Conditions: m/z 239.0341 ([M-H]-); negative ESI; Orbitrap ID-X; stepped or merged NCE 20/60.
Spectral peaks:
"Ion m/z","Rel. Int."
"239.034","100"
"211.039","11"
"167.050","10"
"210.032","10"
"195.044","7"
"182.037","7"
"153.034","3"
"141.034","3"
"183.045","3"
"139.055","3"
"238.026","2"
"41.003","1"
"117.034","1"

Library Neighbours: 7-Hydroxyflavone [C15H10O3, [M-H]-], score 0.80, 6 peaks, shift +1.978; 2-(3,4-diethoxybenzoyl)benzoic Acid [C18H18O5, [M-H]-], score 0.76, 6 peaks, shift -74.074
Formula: C14H8O4
Fragments: 211.039 C13H7O3-; 210.032 C13H6O3-; 195.044 C13H7O2-; 182.037 C12H6O2-; 167.050 C12H7O-
Class: Benzenoids > Anthracenes > Anthraquinones
Smiles: O=C1c2ccc(O)cc2C(=O)c2ccc(O)cc21
Name: 2,6-Dihydroxyanthraquinone
